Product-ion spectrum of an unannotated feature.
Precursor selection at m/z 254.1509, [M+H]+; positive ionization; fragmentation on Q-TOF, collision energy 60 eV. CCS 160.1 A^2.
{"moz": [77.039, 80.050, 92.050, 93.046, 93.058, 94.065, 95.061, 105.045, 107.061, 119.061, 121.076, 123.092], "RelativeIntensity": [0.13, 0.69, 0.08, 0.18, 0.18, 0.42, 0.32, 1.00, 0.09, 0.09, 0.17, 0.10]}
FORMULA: C12H19N3O3
GROUPS: amide, alcohol, pyrazole
SMILES: CC1Cc2c(nn(C)c2C(=O)NCCO)C(C)O1
